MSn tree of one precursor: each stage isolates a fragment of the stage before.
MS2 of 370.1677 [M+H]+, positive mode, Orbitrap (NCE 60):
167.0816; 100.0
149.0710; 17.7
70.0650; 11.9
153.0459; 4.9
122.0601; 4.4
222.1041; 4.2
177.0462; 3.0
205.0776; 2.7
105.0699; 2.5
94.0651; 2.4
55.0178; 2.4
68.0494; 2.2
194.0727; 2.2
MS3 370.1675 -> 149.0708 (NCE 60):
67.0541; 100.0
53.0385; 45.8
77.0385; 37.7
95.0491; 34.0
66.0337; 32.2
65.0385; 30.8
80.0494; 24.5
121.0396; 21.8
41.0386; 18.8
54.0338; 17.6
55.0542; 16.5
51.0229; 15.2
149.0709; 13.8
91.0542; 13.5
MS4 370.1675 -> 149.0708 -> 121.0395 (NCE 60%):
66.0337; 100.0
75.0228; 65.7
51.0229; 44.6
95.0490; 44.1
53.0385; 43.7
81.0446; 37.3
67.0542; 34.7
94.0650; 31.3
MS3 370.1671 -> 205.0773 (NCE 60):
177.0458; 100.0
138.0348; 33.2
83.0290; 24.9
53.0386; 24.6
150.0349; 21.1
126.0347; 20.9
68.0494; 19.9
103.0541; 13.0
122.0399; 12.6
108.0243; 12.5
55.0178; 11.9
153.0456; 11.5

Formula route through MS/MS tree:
C19H21FN5O2+ -(C11H12FN3O)-> C8H9N2O+ -(C2H4)-> C6H5N2O+
C19H21FN5O2+ -(C8H11N3O)-> C11H10FN2O+
Empirical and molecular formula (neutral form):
C19H20FN5O2
What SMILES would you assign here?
O=C(c1n[nH]c2c1CCCC2)N1CCC(Nc2nc3c(F)cccc3o2)C1
